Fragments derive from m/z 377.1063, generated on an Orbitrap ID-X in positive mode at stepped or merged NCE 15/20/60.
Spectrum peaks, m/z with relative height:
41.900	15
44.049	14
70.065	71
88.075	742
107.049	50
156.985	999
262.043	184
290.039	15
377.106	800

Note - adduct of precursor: [M+H]+. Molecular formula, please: C19H18ClFN2O3. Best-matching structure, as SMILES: O=C(Nc1ccc(CC(=O)N2CCOCC2)cc1)c1ccc(F)cc1Cl.
